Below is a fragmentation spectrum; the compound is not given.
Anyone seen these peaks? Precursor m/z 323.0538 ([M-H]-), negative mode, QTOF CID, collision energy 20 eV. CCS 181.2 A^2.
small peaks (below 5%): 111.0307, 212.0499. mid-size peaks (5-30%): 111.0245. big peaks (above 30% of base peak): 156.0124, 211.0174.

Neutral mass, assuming [M-H]-: 323.0538 + 1.0073 = 324.0611 Da.
formula_candidates=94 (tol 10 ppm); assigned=C14H16N2O3S2; error=+2.6 ppm; rdbe=8
Assign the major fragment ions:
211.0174 C8H7N2O3S-, loss of C6H8S
156.0124 C6H6NO2S-, loss of C8H9NOS
The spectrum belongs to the C14H16N2O3S2 compound c1cc(CC)c(C(=O)NCc2nc(C(=O)OCC)cs2)s1.
